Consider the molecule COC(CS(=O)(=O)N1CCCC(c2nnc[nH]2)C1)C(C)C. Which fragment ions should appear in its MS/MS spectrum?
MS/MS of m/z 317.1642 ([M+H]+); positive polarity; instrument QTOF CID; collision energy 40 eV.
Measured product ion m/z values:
Big peaks: 124.0875 151.0984 153.1141 | Mid-size peaks: 69.0707 87.0815 96.0562 112.0223 122.0718 123.0690 148.0751 181.0549 215.0605
Ion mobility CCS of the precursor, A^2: 174.3
